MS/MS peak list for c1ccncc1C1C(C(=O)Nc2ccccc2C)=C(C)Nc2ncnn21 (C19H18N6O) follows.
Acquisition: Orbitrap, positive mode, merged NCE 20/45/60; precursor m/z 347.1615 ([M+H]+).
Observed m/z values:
- LARGE [above 30% of base peak]: 347.161 [C19H19N6O+], 240.088 [C12H10N5O+]
- MEDIUM [5-30%]: 213.077, 184.076 [C12H10NO+], 161.046 [C7H5N4O+], 156.044 [C10H6NO+], 109.051, 108.081 [C7H10N+], 80.049 [C5H6N+]
- SMALL [below 5%]: 268.120 [C14H14N5O+], 212.093 [C11H10N5+], 130.065 [C9H8N+]
